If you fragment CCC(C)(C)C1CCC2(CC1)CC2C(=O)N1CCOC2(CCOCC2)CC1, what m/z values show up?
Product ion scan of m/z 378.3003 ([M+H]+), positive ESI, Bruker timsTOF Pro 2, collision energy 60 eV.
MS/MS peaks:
strong (>30%): 133.1013 119.0861 109.1016 109.0653 107.0860 105.0703 95.0861 93.0702 91.0546 81.0699 79.0544 77.0387 74.0602 67.0545
medium (5-30%): 123.1174 83.0492
